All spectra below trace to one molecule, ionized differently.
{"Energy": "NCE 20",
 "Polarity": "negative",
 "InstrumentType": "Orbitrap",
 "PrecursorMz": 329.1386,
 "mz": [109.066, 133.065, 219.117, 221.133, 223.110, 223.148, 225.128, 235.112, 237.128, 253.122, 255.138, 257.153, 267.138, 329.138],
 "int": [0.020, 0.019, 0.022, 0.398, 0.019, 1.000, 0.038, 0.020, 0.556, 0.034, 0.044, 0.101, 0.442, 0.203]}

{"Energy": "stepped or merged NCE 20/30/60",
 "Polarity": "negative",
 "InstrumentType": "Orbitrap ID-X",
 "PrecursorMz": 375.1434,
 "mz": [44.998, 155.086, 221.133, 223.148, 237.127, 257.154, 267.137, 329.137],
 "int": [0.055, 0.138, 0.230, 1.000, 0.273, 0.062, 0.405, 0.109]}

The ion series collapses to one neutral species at 330.1459 from 329.1386 as [M-H]-, 330.1452 from 375.1434 as [M+HCOO]-.
Give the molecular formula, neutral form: C19H22O5
Key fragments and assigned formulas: from the [M-H]- precursor, 267.138 C18H19O2-; 257.153 C17H21O2-; 237.128 C17H17O-; 223.148 C17H19-; 221.133 C17H17-
Structural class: Lipids and lipid-like molecules > Prenol lipids > Terpene lactones
Natural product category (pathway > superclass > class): Terpenoids; Diterpenoids; Gibberellins
Molecule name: 13-Deoxy-Isogibberellic acid
Please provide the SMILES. C=C1CC23CC1CCC2C1=CC2OC(=O)C(C)(C2O)C1C3C(=O)O
